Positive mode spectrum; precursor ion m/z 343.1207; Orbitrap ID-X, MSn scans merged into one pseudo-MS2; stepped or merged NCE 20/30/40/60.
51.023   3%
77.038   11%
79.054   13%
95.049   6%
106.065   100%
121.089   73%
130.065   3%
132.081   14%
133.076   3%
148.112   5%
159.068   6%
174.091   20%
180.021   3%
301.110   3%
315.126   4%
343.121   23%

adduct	[M+H]+
candidate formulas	C19H19ClN2O2 (-0.2 ppm), C14H16F2N4O4 (-1.6 ppm), C13H14N10S (+3.1 ppm); 36 CHNOPSFCl formulas within 5 ppm
formula	C19H19ClN2O2
fragments	174.091 C11H12NO+, 132.081 C9H10N+, 121.089 C8H11N+, 106.065 C7H8N+, 79.054 C6H7+
diagnostic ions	77.038 = phenyl
smiles	CCc1ccc(NC2CC(=O)N(c3ccc(Cl)cc3C)C2=O)cc1
